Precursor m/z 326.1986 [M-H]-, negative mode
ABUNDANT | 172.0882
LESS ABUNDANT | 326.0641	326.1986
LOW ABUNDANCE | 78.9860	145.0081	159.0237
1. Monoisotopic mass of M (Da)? 327.2059
2. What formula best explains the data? C18H25N5O
3. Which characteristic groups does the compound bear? tertiary amine, urea, benzene ring, piperidine, pyrazole
4. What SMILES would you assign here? CCN1CCC(NC(=O)Nc2ccnn2-c2ccccc2C)CC1
5. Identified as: 1-(1-ethylpiperidin-4-yl)-3-[1-(2-methylphenyl)-1H-pyrazol-5-yl]urea
6. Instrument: Orbitrap ID-X
7. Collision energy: 20% (normalized)
